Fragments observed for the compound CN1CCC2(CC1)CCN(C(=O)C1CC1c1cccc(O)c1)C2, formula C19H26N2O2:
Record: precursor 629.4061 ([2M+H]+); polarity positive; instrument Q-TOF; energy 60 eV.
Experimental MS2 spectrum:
- major, above 30% of base peak: 315.208 [C19H27N2O2+]
- moderate, 5-30%: 133.066 [C9H9O+]
- minor, below 5%: 72.082 [C4H10N+] / 105.072 [C8H9+] / 155.153 [C9H19N2+] / 181.134 [C10H17N2O+]
